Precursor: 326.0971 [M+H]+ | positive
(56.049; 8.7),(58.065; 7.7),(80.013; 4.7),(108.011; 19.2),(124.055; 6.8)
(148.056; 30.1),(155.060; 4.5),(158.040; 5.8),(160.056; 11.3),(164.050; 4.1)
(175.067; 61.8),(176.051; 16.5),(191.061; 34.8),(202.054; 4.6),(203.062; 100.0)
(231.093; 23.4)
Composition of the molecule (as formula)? C14H16FN3O3S. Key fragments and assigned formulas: 231.093 C13H12FN2O+, 203.062 C11H8FN2O+, 191.061 C10H8FN2O+, 175.067 C10H8FN2+, 108.011 C2H6NO2S+. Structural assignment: C(CCn1nc(-c2ccc(F)cc2)ccc1=O)NS(C)(=O)=O. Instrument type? Orbitrap ID-X. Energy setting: NCE 60%.
